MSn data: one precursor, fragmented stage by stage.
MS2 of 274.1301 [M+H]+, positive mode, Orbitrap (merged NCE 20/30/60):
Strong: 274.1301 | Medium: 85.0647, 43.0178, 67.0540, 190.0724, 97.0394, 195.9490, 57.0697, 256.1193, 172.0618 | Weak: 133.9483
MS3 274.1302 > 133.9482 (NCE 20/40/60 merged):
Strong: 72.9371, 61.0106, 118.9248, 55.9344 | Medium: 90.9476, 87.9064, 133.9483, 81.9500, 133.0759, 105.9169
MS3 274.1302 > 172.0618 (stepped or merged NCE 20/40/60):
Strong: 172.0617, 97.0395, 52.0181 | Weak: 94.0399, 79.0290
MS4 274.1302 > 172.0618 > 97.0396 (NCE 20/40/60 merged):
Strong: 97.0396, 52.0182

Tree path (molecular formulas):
C13H16N5O2+ -(C5H10O2)-> C8H6N5+
Neutral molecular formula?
C13H15N5O2
Write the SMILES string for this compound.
C(C1CCCO1)n1cc(NC(=O)c2cnccn2)cn1
